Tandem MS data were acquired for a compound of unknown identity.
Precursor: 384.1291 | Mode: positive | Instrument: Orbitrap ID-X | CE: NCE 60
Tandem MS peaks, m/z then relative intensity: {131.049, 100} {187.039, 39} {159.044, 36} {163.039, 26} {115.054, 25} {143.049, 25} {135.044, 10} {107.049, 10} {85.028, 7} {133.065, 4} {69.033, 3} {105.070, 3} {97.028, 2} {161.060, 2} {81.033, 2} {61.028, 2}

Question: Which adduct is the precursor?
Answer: [M+NH4]+
Question: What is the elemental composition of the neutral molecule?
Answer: C17H18O9
Question: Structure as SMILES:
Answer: O=C(O)C=Cc1ccc2occc2c1OC1OC(CO)C(O)C(O)C1O
